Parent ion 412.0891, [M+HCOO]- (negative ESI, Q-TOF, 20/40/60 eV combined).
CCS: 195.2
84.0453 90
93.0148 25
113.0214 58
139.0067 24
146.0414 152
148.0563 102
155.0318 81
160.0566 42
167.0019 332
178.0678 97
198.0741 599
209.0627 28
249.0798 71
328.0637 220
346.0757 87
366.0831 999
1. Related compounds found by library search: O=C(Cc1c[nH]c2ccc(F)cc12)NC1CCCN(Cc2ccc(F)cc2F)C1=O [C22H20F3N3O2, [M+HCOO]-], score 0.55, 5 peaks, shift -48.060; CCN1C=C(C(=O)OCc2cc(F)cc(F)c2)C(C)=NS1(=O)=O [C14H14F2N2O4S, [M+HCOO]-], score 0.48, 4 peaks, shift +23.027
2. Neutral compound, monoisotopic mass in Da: 367.0899
3. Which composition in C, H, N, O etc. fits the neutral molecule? C17H16ClF2N3O2
4. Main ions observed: 366.0831 C17H15ClF2N3O2-; 198.0741 C10H10F2NO-; 167.0019 C7H4ClN2O-
5. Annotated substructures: urea, benzene ring, pyridine, morpholine, aryl fluoride, aryl chloride
6. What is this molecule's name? N-[(5-chloropyridin-2-yl)methyl]-2-(2,4-difluorophenyl)morpholine-4-carboxamide
7. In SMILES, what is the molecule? O=C(NCc1ccc(Cl)cn1)N1CCOC(c2ccc(F)cc2F)C1
